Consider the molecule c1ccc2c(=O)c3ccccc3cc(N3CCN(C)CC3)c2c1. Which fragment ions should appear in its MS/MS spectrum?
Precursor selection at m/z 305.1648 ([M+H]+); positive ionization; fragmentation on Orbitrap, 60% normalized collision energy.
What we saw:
moz:42.034; I:22; label:C2H4N+
moz:44.049; I:12; label:C2H6N+
moz:56.049; I:34; label:C3H6N+
moz:58.065; I:58; label:C3H8N+
moz:70.065; I:53; label:C4H8N+
moz:82.065; I:12; label:C5H8N+
moz:98.084; I:29; label:C5H10N2+
moz:99.091; I:19; label:C5H11N2+
moz:178.078; I:83; label:C14H10+
moz:179.086; I:100; label:C14H11+
moz:191.085; I:16
moz:193.065; I:22
moz:203.086; I:13
moz:207.081; I:79; label:C15H11O+
moz:219.081; I:17; label:C16H11O+
moz:220.076; I:11; label:C15H10NO+
moz:230.097; I:15; label:C17H12N+
moz:232.076; I:19; label:C16H10NO+
moz:233.084; I:17; label:C16H11NO+
moz:248.107; I:12; label:C17H14NO+
